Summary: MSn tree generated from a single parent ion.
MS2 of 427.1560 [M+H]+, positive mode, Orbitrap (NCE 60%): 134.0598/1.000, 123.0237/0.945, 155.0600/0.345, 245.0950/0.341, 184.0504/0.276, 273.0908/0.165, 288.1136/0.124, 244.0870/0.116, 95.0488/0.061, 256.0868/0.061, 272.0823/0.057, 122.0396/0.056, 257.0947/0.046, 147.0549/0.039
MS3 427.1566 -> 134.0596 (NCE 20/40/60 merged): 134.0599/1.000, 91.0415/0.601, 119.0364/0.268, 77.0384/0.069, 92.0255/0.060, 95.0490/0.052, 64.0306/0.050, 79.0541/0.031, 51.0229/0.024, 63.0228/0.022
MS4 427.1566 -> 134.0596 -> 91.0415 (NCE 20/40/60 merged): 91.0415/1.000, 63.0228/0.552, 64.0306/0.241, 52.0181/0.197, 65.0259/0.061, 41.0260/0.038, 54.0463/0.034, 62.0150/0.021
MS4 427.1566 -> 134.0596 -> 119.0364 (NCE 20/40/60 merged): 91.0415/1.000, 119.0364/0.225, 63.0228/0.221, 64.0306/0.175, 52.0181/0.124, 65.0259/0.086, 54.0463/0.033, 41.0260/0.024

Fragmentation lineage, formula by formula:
C25H20FN4O2+ -(C17H12FN3O)-> C8H8NO+ -(C2H3O)-> C6H5N+
C25H20FN4O2+ -(C17H12FN3O)-> C8H8NO+ -(CH3)-> C7H5NO+
What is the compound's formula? C25H19FN4O2
Give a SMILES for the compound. COc1ccc(C2=NN(C(=O)c3ccccc3F)C(c3ccc4nccnc4c3)C2)cc1
